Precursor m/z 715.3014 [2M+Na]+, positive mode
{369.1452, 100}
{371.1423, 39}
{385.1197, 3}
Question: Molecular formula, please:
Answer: C18H23ClN4O
Question: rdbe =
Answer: 9
Question: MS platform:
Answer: Bruker timsTOF Pro 2
Question: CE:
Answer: 20 eV
Question: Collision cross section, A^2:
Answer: 256.4
